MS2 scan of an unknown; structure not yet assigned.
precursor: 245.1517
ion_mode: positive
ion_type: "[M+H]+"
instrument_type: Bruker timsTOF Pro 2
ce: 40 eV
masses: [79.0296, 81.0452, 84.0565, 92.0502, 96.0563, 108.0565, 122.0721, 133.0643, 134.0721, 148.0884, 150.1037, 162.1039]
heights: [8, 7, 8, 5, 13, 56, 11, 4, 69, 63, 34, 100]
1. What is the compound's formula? C12H16N6
2. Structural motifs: piperidine, pyrimidine
3. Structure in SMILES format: Cc1nc(C2CCCCN2c2ncccn2)n[nH]1
